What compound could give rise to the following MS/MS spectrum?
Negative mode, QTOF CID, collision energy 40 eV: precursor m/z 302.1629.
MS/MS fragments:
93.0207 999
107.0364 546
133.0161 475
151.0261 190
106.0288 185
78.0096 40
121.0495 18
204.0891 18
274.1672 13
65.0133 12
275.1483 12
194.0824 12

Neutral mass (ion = [M-H]-): 302.1629 + 1.0073 = 303.1702 Da.
Mass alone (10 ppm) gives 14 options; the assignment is C15H21N5O2, error +2.1 ppm, RDBE 8.
Peak-by-peak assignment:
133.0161 C5HN4O-, loss of C10H19NO
107.0364 C4H3N4-, loss of C11H17NO2
93.0207 C3HN4-, loss of C12H19NO2
78.0096 C3N3-, loss of C12H20N2O2
Product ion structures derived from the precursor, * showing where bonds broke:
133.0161 *C(=O)Cn1cnc(C#N)n1
107.0364 *Cn1cnc(C#N)n1
93.0207 *n1cnc(C#N)n1
78.0096 *Cn1cnc(*)n1
Final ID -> CC1(C)CN(C(=O)Cn2cnc(C#N)n2)CC2(CCCC2)O1 | C15H21N5O2
